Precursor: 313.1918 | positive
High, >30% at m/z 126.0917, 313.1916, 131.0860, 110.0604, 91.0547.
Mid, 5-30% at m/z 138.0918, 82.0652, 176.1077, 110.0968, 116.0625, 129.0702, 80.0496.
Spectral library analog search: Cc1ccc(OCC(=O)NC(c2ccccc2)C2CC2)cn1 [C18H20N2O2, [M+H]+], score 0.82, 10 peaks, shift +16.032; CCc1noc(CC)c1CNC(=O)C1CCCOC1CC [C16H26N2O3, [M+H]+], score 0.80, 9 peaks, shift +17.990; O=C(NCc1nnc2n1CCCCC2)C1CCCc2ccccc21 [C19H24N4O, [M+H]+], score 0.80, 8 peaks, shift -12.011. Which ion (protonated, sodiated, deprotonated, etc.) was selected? [M+H]+. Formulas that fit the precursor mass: C19H24N2O2 (+2.4 ppm), C14H24F4N2O (+6.6 ppm), C12H21FN8O (+7.3 ppm), C16H28N2O2S (-8.4 ppm); 26 CHNOPSFCl formulas within 10 ppm. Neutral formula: C19H24N2O2. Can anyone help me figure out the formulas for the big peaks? 131.0860 C10H11+, 126.0917 C7H12NO+, 110.0604 C6H8NO+. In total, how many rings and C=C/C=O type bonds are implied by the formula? 9. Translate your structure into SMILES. CCc1noc(CC)c1CNC(=O)C1CCc2ccccc2C1. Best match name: N-[(3,5-diethyl-1,2-oxazol-4-yl)methyl]-1,2,3,4-tetrahydronaphthalene-2-carboxamide. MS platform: Bruker timsTOF Pro 2. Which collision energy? stepped 20/40/60 eV. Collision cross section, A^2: 172.6.
